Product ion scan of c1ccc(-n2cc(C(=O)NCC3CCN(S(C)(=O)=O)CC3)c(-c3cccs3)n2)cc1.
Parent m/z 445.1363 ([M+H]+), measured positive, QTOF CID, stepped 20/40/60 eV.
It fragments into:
{"mz_array": [253.0435, 445.1365, 104.0497, 255.0408, 197.0422, 150.0011, 77.0386, 370.1367],
 "intensity_array": [100, 10, 7, 6, 6, 4, 3, 3],
 "annotation": ["C14H9N2OS+", "C21H25N4O3S2+", "", "", "", "", "C6H5+", ""]}
